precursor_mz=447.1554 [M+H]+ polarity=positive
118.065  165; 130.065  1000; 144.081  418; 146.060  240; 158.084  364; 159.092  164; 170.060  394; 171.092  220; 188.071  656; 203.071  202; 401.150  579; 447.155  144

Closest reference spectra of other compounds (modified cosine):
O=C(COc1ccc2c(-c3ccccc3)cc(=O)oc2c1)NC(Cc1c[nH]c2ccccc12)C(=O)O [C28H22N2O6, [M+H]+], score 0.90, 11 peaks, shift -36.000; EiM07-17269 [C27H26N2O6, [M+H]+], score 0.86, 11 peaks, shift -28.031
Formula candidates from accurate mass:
C17H24ClFN6O5 (+0.1 ppm), C25H22N2O6 (+0.8 ppm), C13H29Cl2N8O3P (+0.9 ppm), C22H26ClF3O4 (+2.1 ppm), C17H26N4O8S (+2.2 ppm); 132 CHNOPSFCl formulas within 5 ppm
Which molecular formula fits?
C25H22N2O6
Which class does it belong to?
Amino acids, peptides, and analogues
Q: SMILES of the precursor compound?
O=C(COc1ccc2c3c(c(=O)oc2c1)CCC3)NC(Cc1c[nH]c2ccccc12)C(=O)O
MS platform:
Orbitrap ID-X
Collision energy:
stepped or merged NCE 20/30/60
